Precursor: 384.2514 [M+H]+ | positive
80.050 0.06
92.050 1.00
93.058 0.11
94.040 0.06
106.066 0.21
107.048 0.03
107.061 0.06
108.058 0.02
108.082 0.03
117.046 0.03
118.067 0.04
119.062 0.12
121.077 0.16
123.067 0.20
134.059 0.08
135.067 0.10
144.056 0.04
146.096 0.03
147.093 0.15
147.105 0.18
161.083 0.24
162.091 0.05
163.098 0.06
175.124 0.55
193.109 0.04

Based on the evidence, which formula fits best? C20H29N7O
MS2 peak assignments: 175.124 C11H15N2+, 161.083 C8H9N4+, 92.050 C6H6N+
Suggested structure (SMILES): COC1CN(c2ccnc(N)n2)CC1NC1CCN(Cc2ccncc2)CC1
Instrument: Bruker timsTOF Pro 2
CE: 60 eV
Collision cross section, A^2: 188.9
